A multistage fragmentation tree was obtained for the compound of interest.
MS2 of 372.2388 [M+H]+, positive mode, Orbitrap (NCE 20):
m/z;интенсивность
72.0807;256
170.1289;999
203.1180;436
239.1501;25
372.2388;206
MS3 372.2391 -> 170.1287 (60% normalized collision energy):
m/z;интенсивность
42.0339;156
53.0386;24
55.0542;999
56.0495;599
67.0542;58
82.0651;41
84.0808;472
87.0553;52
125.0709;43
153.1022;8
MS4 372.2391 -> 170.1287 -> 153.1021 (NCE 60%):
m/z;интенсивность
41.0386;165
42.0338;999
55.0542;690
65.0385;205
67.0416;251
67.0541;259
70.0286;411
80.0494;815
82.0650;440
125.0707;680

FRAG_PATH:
C20H30N5O2+ -(C12H14N2O)-> C8H16N3O+ -(H3N)-> C8H13N2O+
Formula	C20H29N5O2
Smiles	O=C(NCCN1CCc2ccccc2C1)N1CCC(N2CCNC2=O)CC1
